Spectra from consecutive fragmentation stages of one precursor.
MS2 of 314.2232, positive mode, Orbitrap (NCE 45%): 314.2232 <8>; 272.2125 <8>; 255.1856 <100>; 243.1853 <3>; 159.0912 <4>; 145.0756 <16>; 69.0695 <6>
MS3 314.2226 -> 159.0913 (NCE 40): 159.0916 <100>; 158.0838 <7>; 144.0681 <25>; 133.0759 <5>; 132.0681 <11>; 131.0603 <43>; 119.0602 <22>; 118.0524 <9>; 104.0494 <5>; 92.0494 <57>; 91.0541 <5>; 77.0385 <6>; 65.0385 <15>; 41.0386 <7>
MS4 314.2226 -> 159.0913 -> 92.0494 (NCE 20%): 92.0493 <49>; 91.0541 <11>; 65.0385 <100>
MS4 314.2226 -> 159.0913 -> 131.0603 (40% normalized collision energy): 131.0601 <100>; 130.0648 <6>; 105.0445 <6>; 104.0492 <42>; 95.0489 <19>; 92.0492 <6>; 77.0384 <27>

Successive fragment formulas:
C19H28N3O+ -(C9H17NO)-> C10H11N2+ -(C2H4)-> C8H7N2+
1. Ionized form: [M+H]+
2. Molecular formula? C19H27N3O
3. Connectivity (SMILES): CC(=O)NCCc1nc2ccccc2n1CCC1CCCCC1
